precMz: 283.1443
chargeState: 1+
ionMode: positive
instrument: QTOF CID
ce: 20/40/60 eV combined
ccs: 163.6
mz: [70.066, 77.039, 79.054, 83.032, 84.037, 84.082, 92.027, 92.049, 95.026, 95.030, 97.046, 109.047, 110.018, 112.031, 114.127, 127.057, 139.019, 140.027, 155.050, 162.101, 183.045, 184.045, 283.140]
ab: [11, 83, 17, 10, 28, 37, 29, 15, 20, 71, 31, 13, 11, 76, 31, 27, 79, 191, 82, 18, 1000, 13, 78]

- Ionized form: [M+H]+
- What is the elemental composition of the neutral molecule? C14H19FN2O3
- Inferred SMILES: COc1cc(F)c(C(=O)N2CCC(N)CC2)cc1OC
